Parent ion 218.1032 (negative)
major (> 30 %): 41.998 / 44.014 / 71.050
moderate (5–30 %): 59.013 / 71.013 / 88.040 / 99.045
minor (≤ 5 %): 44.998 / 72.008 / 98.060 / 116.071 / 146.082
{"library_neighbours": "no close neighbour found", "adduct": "[M-H]-", "candidate_formulas": "C9H17NO5 (-0.9 ppm), C5H13F4N5 (-1.1 ppm), C10H21NS2 (-4.9 ppm)", "formula": "C9H17NO5", "fragments": "71.050 C4H7O-; 44.014 CH2NO-; 41.998 CNO-", "diagnostic_ions": "59.013 = acetate or sugar cross-ring ion, 41.998 = cyanate", "name": "pantothenic acid", "smiles": "CC(C)(CO)C(O)C(=O)NCCC(=O)O", "reported_from": "Caenorhabditis elegans", "instrument": "Orbitrap ID-X", "collision_energy": "NCE 60"}
